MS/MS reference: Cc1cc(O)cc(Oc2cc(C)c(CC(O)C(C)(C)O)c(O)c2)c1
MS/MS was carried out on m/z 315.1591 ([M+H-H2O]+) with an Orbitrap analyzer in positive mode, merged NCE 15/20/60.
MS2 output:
Dominant, over 30%: [115.0391 191.1069 [C12H15O2+] 243.1020 [C15H15O3+] 315.1578]
Intermediate, 5 to 30%: [55.0177 [C3H3O+] 67.0540 [C5H7+] 85.0648 [C5H9O+] 87.0437 [C4H7O2+] 121.0646 [C8H9O+] 149.0599 [C9H9O2+] 161.0594 [C10H9O2+] 182.0727 [C13H10O+] 227.0705 [C14H11O3+]]
Minor, up to 5%: [213.0550 [C13H9O3+]]
